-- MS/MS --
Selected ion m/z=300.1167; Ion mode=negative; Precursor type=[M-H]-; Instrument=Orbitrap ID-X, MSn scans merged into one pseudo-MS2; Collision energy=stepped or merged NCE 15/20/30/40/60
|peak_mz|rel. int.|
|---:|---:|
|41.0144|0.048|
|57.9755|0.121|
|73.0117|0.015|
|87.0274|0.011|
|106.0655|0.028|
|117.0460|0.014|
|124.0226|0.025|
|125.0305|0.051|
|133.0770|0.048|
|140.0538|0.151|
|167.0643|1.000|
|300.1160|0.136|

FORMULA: C16H19N3OS
SMILES: Cc1ccc(NC(=O)Nc2nc3c(s2)CC(C)CC3)cc1
